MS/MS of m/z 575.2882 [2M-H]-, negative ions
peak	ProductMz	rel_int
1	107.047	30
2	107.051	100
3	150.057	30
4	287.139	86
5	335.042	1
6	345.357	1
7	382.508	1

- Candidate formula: C16H20N2O3
- What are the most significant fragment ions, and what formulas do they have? 287.139 C16H19N2O3-, 150.057 C8H8NO2-, 107.051 C7H7O-
- Molecular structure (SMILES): CCc1noc(CC)c1CNC(=O)c1ccc(O)cc1C
- Instrument: Bruker timsTOF Pro 2
- Energy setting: 60 eV
- Collision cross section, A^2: 255.8
